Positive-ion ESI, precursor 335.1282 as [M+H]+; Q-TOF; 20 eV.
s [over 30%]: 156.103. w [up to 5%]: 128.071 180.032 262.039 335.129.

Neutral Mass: 334.1197
Formula: C16H19ClN4O2
Rdbe: 9
Smiles: CCN(CC)C(=O)CCC(=O)Nc1ccc2cc(Cl)cnc2n1
